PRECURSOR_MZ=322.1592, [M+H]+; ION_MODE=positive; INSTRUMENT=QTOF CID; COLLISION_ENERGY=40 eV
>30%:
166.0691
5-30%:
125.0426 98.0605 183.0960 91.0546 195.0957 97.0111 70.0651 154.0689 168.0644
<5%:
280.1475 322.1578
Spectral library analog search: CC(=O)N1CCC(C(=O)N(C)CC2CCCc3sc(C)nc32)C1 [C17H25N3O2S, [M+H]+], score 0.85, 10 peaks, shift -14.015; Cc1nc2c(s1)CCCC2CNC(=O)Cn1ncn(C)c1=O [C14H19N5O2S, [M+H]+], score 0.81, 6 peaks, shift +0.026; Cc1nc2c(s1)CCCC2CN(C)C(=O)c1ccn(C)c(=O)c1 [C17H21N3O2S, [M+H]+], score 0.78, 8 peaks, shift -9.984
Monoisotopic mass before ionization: 321.1511
MolecularFormula: C16H23N3O2S
Identify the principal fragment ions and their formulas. 166.0691 C9H12NS+; 125.0426 C7H9S+; 98.0605 C5H8NO+
What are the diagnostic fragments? 70.0651 = pyrrolinium (proline/pyrrolidine immonium)
What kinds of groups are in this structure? amide; pyrrolidine; thiazole
Report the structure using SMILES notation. CC(=O)N1CCC(C(=O)NCC2CCCc3sc(C)nc32)C1
Proper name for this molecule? 1-acetyl-N-[(2-methyl-4,5,6,7-tetrahydro-1,3-benzothiazol-4-yl)methyl]pyrrolidine-3-carboxamide
